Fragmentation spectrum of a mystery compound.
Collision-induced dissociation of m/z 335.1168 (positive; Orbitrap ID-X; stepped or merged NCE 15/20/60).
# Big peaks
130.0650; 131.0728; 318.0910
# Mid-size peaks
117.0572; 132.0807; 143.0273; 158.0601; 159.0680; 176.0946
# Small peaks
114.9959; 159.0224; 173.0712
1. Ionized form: [M+H]+
2. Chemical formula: C15H18N4O3S
3. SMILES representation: c12c(C(N)=O)cccc1N(S(=O)(=O)c1cnn(CC)c1)CCC2
